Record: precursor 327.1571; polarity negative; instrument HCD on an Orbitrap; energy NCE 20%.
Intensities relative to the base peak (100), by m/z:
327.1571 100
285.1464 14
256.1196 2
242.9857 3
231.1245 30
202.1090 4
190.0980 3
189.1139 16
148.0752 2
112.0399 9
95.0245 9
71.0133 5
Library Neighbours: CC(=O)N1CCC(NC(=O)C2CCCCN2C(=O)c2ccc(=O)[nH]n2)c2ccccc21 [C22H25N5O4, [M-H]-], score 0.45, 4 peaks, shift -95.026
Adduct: [M-H]-
Candidate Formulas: C13H24ClF3N4 (+0.7 ppm), C16H20N6O2 (-1.2 ppm), C11H23F3N6S (-4.0 ppm); 21 CHNOPSFCl formulas within 5 ppm
Formula: C16H20N6O2
Precursor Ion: C16H19N6O2-
Smiles: CC(=O)N1CC(C(=O)Nc2cc(C(C)C)nn2-c2ncccn2)C1
